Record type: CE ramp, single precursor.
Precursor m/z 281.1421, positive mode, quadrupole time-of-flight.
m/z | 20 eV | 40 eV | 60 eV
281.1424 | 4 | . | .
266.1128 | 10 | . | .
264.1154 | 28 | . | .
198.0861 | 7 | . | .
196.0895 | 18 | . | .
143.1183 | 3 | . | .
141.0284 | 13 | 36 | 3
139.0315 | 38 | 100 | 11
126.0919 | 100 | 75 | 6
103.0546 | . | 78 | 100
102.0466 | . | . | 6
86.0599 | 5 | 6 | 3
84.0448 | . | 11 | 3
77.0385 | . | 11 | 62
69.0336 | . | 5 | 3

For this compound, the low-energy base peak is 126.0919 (C7H12NO+) and the high-energy base peak is 103.0546 (C8H7+).
adduct	[M+H]+
formula	C15H21ClN2O
name	4-amino-N-[1-(2-chlorophenyl)ethyl]-N-cyclopropylbutanamide
smiles	CC(c1ccccc1Cl)N(C(=O)CCCN)C1CC1
